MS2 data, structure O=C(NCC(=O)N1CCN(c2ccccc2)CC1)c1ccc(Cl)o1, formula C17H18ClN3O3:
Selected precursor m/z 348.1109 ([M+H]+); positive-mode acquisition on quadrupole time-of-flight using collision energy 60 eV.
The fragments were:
+++ [>30%]: 120.0812 / 128.9743. ++ [5-30%]: 72.9843 / 118.0655. + [<5%]: 77.0389 / 100.9790 / 103.0546 / 106.0658 / 132.0811 / 163.1233.
Ion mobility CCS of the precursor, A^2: 177.3
